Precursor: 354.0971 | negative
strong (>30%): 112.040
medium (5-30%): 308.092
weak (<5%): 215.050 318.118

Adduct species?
[M+HCOO]-
Candidate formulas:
C13H16ClN5O2 (-1.1 ppm), C10H16F5NO4 (-3.4 ppm), C19H11N5 (-8.2 ppm); 47 CHNOPSFCl formulas within 10 ppm
What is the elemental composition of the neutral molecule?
C13H16ClN5O2
What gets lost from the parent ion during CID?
CH2O2 (formic acid from the adduct) to 308.092
Hydrogen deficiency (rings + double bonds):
8
SMILES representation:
CNC(=O)C1CC(=O)N(C2CN(c3ncc(Cl)cn3)C2)C1
MS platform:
Bruker timsTOF Pro 2
Which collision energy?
20 eV
Collision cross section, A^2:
185.6
